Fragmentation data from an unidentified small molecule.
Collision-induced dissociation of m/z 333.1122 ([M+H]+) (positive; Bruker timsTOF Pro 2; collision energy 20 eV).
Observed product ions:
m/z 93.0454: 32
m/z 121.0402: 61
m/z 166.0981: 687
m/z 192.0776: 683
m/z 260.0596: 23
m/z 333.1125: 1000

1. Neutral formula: C16H17ClN4O2
2. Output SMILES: CN(C)C(=O)c1cc(NC(=O)NCc2cccc(Cl)c2)ccn1
